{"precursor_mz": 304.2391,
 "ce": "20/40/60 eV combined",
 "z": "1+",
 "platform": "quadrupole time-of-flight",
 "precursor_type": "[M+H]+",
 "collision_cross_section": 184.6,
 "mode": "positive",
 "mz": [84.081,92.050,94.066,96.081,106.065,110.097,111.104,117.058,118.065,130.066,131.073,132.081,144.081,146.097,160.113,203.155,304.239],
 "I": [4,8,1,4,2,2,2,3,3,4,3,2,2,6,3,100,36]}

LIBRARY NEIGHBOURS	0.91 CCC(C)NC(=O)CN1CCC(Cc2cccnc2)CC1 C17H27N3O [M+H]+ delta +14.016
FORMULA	C18H29N3O
SMILES	CC(C)CNC(=O)C(C)N1CCC(Cc2cccnc2)CC1
